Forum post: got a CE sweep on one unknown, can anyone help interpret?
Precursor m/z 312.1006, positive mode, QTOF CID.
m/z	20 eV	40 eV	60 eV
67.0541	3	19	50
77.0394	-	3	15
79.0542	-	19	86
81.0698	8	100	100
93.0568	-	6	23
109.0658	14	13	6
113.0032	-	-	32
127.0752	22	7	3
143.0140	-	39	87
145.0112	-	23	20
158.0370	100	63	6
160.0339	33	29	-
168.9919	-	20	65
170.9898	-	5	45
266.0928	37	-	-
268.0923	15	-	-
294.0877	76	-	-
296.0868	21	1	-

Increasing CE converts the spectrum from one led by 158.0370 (C7H9ClNO+) to one led by 81.0698 (C6H9+).
By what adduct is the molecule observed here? [M+H]+. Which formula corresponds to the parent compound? C15H18ClNO4. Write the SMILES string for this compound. C1CCC(CC(=O)Nc2cc(Cl)ccc2OC)(C(=O)O)C1. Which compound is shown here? 1-{[(5-chloro-2-methoxyphenyl)carbamoyl]methyl}cyclopentane-1-carboxylic acid.
